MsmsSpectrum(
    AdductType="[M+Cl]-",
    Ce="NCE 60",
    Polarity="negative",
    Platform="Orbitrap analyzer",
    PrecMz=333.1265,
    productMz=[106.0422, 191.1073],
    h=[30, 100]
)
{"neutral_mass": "298.1569", "candidate_formulas": "C10H24FN4O3P (+0.3 ppm), C19H22O3 (+0.7 ppm), C11H26N2O5S (+2.9 ppm), C16H23FO4 (-3.1 ppm); 13 CHNOPSFCl formulas within 5 ppm", "formula": "C19H22O3", "precursor_ion": "C19H22ClO3-", "fragments": "191.1073 C12H15O2-; 106.0422 C7H6O-", "np_class": "Shikimates and Phenylpropanoids > Diarylheptanoids > Linear diarylheptanoids", "smiles": "O=C(CCCCc1ccc(O)cc1)CCc1ccc(O)cc1", "name": "Acerogenin G", "reported_from": "Parthenocissus tricuspidata, Curcuma kwangsiensis, Acer maximowiczianum"}
